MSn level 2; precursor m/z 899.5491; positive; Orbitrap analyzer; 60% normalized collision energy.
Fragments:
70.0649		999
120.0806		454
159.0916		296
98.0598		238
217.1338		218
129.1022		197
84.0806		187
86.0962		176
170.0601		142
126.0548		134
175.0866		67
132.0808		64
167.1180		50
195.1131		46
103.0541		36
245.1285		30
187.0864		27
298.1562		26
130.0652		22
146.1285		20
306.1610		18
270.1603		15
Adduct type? [M+H]+. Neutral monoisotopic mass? 898.5429. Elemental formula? C48H70N10O7. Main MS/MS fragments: 159.0916 C10H11N2+, 120.0806 C8H10N+, 70.0649 C4H8N+. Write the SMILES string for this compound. CCC(C)C(NC(=O)C(N)CC(C)C)C(=O)N1CCCC1C(=O)N1CCCC1C(=O)NC(Cc1ccccc1)C(=O)NC(Cc1c[nH]c2ccccc12)C(=O)NC(CCCCN)C(N)=O.
